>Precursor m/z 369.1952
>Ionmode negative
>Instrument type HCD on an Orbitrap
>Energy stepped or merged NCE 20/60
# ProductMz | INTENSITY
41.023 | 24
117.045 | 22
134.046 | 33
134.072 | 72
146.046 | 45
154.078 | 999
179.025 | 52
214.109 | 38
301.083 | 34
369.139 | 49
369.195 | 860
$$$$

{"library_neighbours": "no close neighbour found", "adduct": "[M-H]-", "formula": "C18H23FN8", "smiles": "CCc1ncnc(N(C)CC2CCN(c3ncnc4nc[nH]c34)CC2)c1F"}
